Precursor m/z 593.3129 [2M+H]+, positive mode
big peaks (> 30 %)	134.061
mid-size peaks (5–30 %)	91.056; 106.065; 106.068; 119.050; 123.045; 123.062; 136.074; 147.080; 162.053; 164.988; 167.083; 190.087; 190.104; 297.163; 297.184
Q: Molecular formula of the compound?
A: C18H20N2O2
Q: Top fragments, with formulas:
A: 190.087 C11H12NO2+, 134.061 C8H8NO+, 119.050 C8H7O+
Q: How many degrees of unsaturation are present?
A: 10
Q: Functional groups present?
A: amide; benzene ring; pyrrolidine
Q: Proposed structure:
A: O=C(c1cc[nH]c1C1CC1)N1CCC(Oc2ccccc2)C1
Q: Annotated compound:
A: 2-cyclopropyl-3-(3-phenoxypyrrolidine-1-carbonyl)-1H-pyrrole
Q: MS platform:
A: Bruker timsTOF Pro 2
Q: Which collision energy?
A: 60 eV
Q: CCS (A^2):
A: 235.7
